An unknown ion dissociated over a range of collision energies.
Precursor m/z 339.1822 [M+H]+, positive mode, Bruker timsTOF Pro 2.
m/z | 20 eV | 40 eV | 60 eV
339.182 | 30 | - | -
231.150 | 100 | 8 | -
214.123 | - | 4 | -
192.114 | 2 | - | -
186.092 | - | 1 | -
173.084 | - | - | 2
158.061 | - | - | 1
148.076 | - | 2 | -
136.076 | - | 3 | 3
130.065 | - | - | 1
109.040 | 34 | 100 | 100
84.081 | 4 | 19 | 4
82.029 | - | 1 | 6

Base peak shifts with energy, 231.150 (C14H19N2O+) first, then 109.040 (C5H5N2O+) at the top of the ramp.
FORMULA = C19H22N4O2
SMILES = COc1ccc2[nH]cc(C3CCN(C(=O)c4cn[nH]c4C)CC3)c2c1
